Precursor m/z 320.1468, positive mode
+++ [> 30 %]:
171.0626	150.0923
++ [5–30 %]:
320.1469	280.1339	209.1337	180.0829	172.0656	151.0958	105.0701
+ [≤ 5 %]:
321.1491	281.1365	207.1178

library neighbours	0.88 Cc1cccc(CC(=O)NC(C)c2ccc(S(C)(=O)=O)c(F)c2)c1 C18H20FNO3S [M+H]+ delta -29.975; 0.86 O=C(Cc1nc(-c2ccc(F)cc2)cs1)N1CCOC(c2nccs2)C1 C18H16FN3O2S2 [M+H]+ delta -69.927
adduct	[M+H]+
formula	C18H19F2NO2
fragments	280.1339 C18H18NO2+; 171.0626 C9H9F2O+; 105.0701 C8H9+
rdbe	9
smiles	Cc1ccccc1CC(=O)NC(C)c1cccc(OC(F)F)c1
instrument	Bruker timsTOF Pro 2
collision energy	20 eV
ccs	171.4
